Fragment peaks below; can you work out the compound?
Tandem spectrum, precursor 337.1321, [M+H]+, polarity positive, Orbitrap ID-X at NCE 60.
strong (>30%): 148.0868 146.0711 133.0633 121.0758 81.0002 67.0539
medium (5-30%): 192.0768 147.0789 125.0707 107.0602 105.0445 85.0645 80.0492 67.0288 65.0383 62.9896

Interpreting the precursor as [M+H]+ gives M = 337.1321 - 1.0073, i.e. 336.1248 Da.
How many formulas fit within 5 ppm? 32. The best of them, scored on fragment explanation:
C9H21N8O2PS +0.7 ppm, 100%
C15H20N4O3S -2.3 ppm, 100%
C13H14F2N8O -3.1 ppm, 79%
C15H17FN4O4 +4.3 ppm, 83%
C13H19F3N4OS +4.9 ppm, 83%
Tie-break: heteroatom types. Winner C15H20N4O3S (-2.3 ppm, RDBE 8); runner-up C9H21N8O2PS needs more element kinds.
Fragment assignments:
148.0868 C8H10N3+, loss of C7H11NO3S
146.0711 C8H8N3+, loss of C7H13NO3S
133.0633 C7H7N3+, loss of C8H14NO3S
81.0002 CH5O2S+, loss of C14H16N4O
80.0492 C5H6N+, loss of C10H15N3O3S
67.0539 C5H7+, loss of C10H14N4O3S
62.9896 CH3OS+, loss of C14H18N4O2
Interpreted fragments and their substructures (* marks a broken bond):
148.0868 *c1cc(C)nc2cc(C)nn12
146.0711 *c1cc(C)nc2cc(C)nn12
81.0002 *S(C)(=O)=O
80.0492 *NC(C)C1(*)CC1
Formula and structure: C15H20N4O3S; Cc1cc(C(=O)NC(C)C2(S(C)(=O)=O)CC2)n2nc(C)cc2n1
